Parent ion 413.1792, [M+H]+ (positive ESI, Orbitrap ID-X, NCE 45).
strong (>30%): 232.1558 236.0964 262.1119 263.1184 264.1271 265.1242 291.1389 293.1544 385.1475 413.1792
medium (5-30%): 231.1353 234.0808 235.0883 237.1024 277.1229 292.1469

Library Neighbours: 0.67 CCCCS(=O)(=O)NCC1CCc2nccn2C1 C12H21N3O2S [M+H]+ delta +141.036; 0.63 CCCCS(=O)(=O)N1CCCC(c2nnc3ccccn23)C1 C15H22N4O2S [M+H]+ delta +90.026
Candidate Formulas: C17H28N6O2S2 (+1.0 ppm), C14H24ClF3N8O (+1.3 ppm), C20H27F2N2O3P (-2.0 ppm), C20H28O9 (-3.4 ppm), C16H25ClN8O3 (-4.6 ppm); 67 CHNOPSFCl formulas within 5 ppm
Formula: C17H28N6O2S2
Precursor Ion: C17H29N6O2S2+
Fragments: 293.1544 C13H21N6S+; 265.1242 C11H17N6S+; 264.1271 C12H18N5S+; 262.1119 C12H16N5S+; 236.0964 C10H14N5S+
Class: Aryl thioethers
Smiles: CCCCS(=O)(=O)N1CCc2c(c(-c3nnc(SCC)n3CC)nn2C)C1
